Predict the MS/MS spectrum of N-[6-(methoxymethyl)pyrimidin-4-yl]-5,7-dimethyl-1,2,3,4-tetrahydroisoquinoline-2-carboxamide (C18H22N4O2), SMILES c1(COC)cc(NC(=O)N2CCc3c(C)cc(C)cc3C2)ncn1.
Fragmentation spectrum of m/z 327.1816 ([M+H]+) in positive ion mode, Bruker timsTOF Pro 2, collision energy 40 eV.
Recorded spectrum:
strong (>30%): 107.025 [C5H3N2O+] 145.102 [C11H13+] 166.062 [C7H8N3O2+] 170.097 [C12H12N+] 188.108 [C12H14NO+]
medium (5-30%): 133.102 [C10H13+] 134.036 [C6H4N3O+] 173.084 [C9H9N4+]
CCS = 187.5
